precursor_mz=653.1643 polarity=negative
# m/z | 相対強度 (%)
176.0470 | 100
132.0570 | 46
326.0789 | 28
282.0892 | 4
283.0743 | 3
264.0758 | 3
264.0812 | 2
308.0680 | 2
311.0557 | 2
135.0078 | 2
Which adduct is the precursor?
[2M-H]-
Best-fit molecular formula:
C16H13N3O5
Label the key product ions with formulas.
326.0789 C16H12N3O5-, 176.0470 C8H6N3O2-, 132.0570 C7H6N3-
Inferred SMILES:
COc1ccc(C(=O)Nc2cccc(-c3noc(=O)[nH]3)c2)c(O)c1
Putative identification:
2-hydroxy-4-methoxy-N-[3-(5-oxo-4,5-dihydro-1,2,4-oxadiazol-3-yl)phenyl]benzamide
Instrument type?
Bruker timsTOF Pro 2
Collision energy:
60 eV
Collision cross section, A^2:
258.9
